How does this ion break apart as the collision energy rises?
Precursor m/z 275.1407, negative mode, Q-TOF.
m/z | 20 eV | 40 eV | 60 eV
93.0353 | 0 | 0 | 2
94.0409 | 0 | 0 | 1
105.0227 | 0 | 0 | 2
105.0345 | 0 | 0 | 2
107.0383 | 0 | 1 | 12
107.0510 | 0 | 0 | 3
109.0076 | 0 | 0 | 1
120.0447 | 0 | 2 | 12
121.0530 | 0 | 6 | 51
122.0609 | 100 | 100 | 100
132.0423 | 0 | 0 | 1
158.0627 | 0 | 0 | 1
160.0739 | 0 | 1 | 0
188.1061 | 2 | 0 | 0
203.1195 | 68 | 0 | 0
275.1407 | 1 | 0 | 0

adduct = [M-H]-
formula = C15H20N2O3
smiles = Cc1ccc(O)c(NC(=O)C2(C3(O)CNC3)CCC2)c1
name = N-(2-hydroxy-5-methylphenyl)-1-(3-hydroxyazetidin-3-yl)cyclobutane-1-carboxamide
